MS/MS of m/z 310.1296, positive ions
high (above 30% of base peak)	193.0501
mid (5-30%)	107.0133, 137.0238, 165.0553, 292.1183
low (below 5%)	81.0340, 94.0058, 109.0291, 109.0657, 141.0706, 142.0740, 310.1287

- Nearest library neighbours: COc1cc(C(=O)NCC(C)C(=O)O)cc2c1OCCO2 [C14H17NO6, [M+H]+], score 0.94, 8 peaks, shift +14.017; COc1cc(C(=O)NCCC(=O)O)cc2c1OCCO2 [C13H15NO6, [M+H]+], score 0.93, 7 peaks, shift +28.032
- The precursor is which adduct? [M+H]+
- Candidate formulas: C12H20FNO7 (-0.2 ppm), C9H20F4N3O2P (-2.0 ppm), C15H19NO6 (+3.5 ppm), C11H18F3N5S (-3.8 ppm), C12H23NO6S (-7.4 ppm); 29 CHNOPSFCl formulas within 10 ppm
- what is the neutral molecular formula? C15H19NO6
- Give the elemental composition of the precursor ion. C15H20NO6+
- Fragment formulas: 292.1183 C15H18NO5+, 193.0501 C10H9O4+, 165.0553 C9H9O3+, 137.0238 C7H5O3+, 109.0291 C6H5O2+, 107.0133 C6H3O2+
- Which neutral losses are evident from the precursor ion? H2O (water) to 292.1183
- Note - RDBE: 7
- In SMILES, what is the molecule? COc1cc(C(=O)NCC(C)(C)C(=O)O)cc2c1OCCO2
- Instrument: Bruker timsTOF Pro 2
- CE: stepped 20/40/60 eV
